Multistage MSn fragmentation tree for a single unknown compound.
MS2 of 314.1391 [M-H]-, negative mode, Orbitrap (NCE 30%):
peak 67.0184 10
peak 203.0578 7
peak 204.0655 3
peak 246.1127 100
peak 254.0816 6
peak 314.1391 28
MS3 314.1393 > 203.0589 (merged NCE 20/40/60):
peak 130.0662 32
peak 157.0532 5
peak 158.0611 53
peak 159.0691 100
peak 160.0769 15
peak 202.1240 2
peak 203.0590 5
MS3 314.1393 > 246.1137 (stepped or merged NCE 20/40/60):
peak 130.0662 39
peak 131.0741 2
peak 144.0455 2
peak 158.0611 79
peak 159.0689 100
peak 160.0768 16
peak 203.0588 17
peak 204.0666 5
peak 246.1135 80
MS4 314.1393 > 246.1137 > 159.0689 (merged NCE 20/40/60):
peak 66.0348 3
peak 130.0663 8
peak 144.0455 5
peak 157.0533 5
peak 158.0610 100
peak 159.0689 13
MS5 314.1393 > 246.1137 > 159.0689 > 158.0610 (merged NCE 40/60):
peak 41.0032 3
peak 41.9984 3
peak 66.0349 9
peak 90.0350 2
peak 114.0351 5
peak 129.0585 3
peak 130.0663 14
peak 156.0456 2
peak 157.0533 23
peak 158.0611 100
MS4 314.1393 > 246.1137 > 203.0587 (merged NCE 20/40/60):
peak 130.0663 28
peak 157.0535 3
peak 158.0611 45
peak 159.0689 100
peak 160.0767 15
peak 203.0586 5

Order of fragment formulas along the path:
C18H20NO4- -(C7H11O)-> C11H9NO3-
C18H20NO4- -(C4H4O)-> C14H16NO3- -(C4H7O2)-> C10H9NO- -(H)-> C10H8NO-
C18H20NO4- -(C4H4O)-> C14H16NO3- -(C3H7)-> C11H9NO3-
Predicted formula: C18H21NO4. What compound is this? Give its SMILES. CC1=C(C(=O)OC(C)C)C(c2ccco2)C2=C(CCCC2=O)N1. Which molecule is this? propan-2-yl 4-(furan-2-yl)-2-methyl-5-oxo-1,4,5,6,7,8-hexahydroquinoline-3-carboxylate.
